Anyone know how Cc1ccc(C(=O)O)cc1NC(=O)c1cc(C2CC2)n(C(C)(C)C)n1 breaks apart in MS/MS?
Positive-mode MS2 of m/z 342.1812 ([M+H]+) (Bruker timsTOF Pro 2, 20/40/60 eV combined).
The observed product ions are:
30-100%:
134.061 [C8H8NO+]	135.056 [C7H7N2O+]	286.119 [C15H16N3O3+]
5-30%:
77.039 [C6H5+]	106.065 [C7H8N+]	191.119 [C11H15N2O+]
